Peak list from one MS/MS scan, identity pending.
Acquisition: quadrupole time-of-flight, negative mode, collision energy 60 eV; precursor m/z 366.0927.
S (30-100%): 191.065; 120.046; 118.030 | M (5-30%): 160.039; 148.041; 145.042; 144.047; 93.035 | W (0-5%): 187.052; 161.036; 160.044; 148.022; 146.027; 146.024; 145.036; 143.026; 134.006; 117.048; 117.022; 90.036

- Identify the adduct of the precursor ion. [M-H]-
- Major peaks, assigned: 191.065 C10H11N2S-; 120.046 C7H6NO-; 118.030 C7H4NO-
- Determine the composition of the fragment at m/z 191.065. C10H11N2S-
- From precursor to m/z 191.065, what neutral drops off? C9H5NO3
- Molecular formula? C19H17N3O3S
- Compound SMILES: N1C(=O)COc2ccc(C(=O)NCCCc3nc4ccccc4s3)cc21
